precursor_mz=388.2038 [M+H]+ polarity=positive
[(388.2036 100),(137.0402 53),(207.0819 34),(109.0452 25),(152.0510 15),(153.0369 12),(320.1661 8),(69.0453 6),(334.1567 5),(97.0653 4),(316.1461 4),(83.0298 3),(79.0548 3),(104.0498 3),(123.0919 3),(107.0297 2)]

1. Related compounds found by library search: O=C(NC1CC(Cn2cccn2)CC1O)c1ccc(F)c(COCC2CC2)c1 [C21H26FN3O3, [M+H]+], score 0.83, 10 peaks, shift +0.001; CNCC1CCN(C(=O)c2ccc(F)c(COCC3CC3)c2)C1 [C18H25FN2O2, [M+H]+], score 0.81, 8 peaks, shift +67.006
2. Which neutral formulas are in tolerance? C21H26FN3O3 (+1.8 ppm), C13H31ClFN7OS (-4.7 ppm), C19H26ClN7 (+7.0 ppm); 73 CHNOPSFCl formulas within 10 ppm
3. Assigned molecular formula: C21H26FN3O3
4. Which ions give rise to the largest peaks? 320.1661 C18H23FNO3+, 207.0819 C12H12FO2+, 152.0510 C8H7FNO+, 137.0402 C8H6FO+, 109.0452 C7H6F+
5. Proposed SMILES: O=C(NC1CC(Cn2ccnc2)CC1O)c1ccc(F)c(COCC2CC2)c1
6. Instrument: Bruker timsTOF Pro 2
7. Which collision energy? stepped 20/40/60 eV
8. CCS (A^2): 198.9
